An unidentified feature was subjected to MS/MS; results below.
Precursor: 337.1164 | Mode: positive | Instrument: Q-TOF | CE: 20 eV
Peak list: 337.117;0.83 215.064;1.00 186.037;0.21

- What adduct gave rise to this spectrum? [M+H]+
- Identify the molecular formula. C17H15F3N2O2
- Resolved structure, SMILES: O=C(c1ccc(OCC(F)F)nc1)N1CCC1c1cccc(F)c1
